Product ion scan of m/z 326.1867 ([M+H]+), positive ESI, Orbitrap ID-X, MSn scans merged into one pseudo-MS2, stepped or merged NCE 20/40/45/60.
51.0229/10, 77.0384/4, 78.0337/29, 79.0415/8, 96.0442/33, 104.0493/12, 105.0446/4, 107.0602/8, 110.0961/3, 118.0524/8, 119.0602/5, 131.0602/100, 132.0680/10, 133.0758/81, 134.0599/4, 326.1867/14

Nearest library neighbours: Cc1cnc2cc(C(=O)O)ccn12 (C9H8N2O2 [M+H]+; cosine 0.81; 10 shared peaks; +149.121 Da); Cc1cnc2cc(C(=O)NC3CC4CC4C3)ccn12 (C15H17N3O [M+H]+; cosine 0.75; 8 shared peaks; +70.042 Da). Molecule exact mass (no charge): 325.1790. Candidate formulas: C19H23N3O2 (+1.2 ppm), C9H21F2N9O2 (+2.4 ppm), C14H24ClN7 (+3.9 ppm), C18H28ClNO2 (-4.4 ppm); 14 CHNOPSFCl formulas within 5 ppm. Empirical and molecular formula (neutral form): C19H23N3O2. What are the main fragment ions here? 133.0758 C8H9N2+, 131.0602 C8H7N2+, 104.0493 C7H6N+, 96.0442 C5H6NO+, 78.0337 C5H4N+. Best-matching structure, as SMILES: N1(c2ccccn2)CC(NC(=O)COc2ccc(C(C)C)cc2)C1.
